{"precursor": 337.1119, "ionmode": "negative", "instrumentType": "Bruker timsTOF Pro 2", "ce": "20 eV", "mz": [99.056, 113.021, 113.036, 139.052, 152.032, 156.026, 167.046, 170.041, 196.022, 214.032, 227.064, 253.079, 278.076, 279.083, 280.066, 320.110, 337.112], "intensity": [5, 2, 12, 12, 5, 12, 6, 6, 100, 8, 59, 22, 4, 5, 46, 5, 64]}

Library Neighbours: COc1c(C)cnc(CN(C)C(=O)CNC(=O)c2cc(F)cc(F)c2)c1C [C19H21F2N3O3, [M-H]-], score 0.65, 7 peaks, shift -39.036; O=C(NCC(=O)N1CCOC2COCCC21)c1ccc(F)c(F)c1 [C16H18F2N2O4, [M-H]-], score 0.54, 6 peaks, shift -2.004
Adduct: [M-H]-
Formula: C15H16F2N4O3
Precursor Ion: C15H15F2N4O3-
Groups: amide, benzene ring, aryl fluoride
Smiles: Cc1noc(C(C)N(C)C(=O)CNC(=O)c2cc(F)cc(F)c2)n1
Name: 2-[(3,5-difluorophenyl)formamido]-N-methyl-N-[1-(3-methyl-1,2,4-oxadiazol-5-yl)ethyl]acetamide
